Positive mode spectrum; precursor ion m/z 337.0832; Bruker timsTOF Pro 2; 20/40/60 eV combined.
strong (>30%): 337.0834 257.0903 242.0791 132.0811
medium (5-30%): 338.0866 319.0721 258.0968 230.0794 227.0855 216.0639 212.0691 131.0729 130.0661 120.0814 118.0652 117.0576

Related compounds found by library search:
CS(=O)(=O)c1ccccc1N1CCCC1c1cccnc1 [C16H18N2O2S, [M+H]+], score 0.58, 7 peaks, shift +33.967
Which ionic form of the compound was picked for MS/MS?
[M+H]+
Which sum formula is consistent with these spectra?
C13H15F3N2O3S
For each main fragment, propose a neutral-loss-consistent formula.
257.0903 C12H12F3N2O+, 242.0791 C12H11F3NO+, 132.0811 C9H10N+
Count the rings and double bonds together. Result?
6
Structural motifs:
amide, sulfonamide, benzene ring, trifluoromethyl
Top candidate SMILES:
CS(=O)(=O)N1CCc2c(cccc2NC(=O)CC(F)(F)F)C1
Compound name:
3,3,3-trifluoro-N-(2-methanesulfonyl-1,2,3,4-tetrahydroisoquinolin-5-yl)propanamide
